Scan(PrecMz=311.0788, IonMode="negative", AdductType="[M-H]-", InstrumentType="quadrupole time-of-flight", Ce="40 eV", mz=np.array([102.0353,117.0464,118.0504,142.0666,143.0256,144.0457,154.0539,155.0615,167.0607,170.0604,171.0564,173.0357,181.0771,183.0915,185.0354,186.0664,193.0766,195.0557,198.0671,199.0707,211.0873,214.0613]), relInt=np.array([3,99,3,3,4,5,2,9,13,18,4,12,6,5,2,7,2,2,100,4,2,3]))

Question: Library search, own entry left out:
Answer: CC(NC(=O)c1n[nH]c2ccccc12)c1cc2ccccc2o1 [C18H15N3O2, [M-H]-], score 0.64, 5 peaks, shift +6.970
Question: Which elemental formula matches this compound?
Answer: C15H12N4O4
Question: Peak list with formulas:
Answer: 198.0671 C11H8N3O-, 186.0664 C10H8N3O-, 171.0564 C10H7N2O-, 170.0604 C11H8NO-, 144.0457 C9H6NO-
Question: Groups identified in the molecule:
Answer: carboxylic acid; lactam; benzene ring
Question: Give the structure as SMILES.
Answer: Cc1nn2c(nc1=O)-c1ccccc1N1C(=O)CCC12C(=O)O
